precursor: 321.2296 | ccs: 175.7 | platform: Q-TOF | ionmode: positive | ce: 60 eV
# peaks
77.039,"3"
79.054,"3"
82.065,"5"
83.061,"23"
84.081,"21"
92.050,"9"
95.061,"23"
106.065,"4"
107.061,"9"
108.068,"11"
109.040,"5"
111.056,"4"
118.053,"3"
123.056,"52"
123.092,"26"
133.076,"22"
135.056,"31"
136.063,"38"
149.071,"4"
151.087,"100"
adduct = [M+H]+
formula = C17H28N4O2
smiles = Cc1n[nH]c(C(C)C)c1C(=O)N1CCC(N2CCOCC2)C1C
